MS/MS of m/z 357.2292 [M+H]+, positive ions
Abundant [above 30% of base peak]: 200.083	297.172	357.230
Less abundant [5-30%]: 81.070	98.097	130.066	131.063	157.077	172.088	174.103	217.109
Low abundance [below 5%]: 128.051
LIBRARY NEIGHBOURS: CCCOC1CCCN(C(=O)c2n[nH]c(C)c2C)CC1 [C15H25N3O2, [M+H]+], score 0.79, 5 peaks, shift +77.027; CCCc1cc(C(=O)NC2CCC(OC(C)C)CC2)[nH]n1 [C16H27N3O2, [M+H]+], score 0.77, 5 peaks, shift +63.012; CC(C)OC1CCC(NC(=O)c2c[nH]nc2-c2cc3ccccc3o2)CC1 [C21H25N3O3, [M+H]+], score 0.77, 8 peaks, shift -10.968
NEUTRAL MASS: 356.2212
FORMULA: C20H28N4O2
GROUPS: urea, benzene ring, pyrazole
SMILES: Cc1nn(-c2ccccc2)cc1NC(=O)NC1CCC(OC(C)C)CC1
INSTRUMENT: Bruker timsTOF Pro 2
COLLISION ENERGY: stepped 20/40/60 eV
CCS: 204.9
